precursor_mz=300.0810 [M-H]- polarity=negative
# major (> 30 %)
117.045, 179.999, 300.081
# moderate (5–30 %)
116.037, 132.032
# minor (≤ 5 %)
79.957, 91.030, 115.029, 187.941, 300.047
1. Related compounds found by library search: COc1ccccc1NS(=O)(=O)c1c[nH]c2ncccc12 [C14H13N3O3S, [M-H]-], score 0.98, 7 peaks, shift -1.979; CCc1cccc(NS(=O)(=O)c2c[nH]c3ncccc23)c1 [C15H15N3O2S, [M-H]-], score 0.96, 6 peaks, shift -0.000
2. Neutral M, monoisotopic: 301.0885
3. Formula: C15H15N3O2S
4. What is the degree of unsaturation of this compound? 10
5. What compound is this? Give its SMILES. Cc1ccc(C)c(NS(=O)(=O)c2c[nH]c3ncccc23)c1
6. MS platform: Orbitrap ID-X
7. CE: merged NCE 20/30/60
